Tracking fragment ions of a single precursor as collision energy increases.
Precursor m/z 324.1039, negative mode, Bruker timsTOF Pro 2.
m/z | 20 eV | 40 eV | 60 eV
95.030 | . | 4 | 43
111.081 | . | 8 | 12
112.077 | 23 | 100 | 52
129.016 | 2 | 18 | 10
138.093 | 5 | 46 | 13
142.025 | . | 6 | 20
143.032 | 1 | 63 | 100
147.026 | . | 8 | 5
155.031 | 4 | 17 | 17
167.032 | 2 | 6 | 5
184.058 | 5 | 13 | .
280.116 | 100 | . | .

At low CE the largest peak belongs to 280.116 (C15H16F2NO2-); by high CE, 143.032 (C7H5F2O-) is largest.
adduct: [M-H]-
formula: C16H17F2NO4
smiles: O=C(O)C1(C(=O)NC2COc3c(F)cc(F)cc3C2)CCCC1
